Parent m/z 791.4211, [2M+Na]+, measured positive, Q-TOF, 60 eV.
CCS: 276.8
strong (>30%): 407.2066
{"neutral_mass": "384.2161", "formula": "C21H28N4O3"}
